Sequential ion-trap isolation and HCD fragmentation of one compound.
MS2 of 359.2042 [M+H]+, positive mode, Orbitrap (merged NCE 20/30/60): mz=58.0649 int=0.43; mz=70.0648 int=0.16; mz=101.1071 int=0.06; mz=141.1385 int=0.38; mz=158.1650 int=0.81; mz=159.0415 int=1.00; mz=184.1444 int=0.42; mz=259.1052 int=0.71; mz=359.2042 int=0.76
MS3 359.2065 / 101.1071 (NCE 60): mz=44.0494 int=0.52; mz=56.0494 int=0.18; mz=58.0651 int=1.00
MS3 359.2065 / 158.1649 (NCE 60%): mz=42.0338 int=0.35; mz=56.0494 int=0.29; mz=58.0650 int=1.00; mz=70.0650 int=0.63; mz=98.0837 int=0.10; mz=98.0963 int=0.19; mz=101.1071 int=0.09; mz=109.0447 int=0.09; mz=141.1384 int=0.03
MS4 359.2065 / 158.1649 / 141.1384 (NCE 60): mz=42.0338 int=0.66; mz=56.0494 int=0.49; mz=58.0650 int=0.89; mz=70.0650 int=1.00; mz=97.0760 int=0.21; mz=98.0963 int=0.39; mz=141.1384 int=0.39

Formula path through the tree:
C17H26F3N4O+, minus C12H13F3N2O gives C5H13N2+
C17H26F3N4O+, minus C9H6F3NO gives C8H20N3+, minus H3N gives C8H17N2+
FORMULA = C17H25F3N4O
SMILES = CC(CN1CCN(C)CC1)NC(=O)NCc1cccc(C(F)(F)F)c1
NAME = 3-[1-(4-methylpiperazin-1-yl)propan-2-yl]-1-{[3-(trifluoromethyl)phenyl]methyl}urea
